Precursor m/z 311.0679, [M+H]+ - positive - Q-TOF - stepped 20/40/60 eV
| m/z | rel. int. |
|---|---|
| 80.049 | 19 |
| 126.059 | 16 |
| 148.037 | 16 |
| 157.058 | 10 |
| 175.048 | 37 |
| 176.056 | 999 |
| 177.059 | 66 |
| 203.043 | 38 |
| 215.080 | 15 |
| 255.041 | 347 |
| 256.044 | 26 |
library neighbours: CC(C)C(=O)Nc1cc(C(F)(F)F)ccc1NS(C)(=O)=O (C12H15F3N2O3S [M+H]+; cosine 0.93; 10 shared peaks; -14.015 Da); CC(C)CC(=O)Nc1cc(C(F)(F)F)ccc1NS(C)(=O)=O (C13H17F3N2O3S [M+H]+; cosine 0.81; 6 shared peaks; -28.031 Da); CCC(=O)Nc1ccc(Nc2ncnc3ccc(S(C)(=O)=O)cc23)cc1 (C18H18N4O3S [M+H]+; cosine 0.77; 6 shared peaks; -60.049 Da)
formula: C11H13F3N2O3S
fragments: 255.041 C8H10F3N2O2S+; 203.043 C8H6F3N2O+; 175.048 C7H6F3N2+
groups: amide, aniline nitrogen, sulfonamide, benzene ring, trifluoromethyl
smiles: c1(NC(=O)CC)cc(C(F)(F)F)ccc1NS(C)(=O)=O
